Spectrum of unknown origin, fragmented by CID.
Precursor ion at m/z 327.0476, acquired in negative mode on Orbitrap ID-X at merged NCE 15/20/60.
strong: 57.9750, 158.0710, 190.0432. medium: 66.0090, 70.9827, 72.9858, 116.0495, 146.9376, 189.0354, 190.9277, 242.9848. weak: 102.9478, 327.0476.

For [M-H]- the neutral molecule weighs 327.0476 + 1.0073 = 328.0549.
Mass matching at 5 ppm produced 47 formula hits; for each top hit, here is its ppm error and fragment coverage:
C16H13ClN4S -0.2 ppm, 92%
C11H10F2N6O2S -1.6 ppm, 92%
C14H9FN6OS +1.9 ppm, 92%
Fragment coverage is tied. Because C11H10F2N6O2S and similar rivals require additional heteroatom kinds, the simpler C16H13ClN4S is chosen (-0.2 ppm; RDBE 12).
Product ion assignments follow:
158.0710 C9H8N3-, loss of C7H4ClNS
66.0090 C2N3-, loss of C14H12ClNS
57.9750 CNS-, loss of C15H12ClN3
Fragment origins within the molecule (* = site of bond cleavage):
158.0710 *c1nnc(Cc2ccccc2)n1*
Verdict: Clc1ccccc1C1Nn2c(Cc3ccccc3)nnc2S1 (formula C16H13ClN4S).
Stereochemical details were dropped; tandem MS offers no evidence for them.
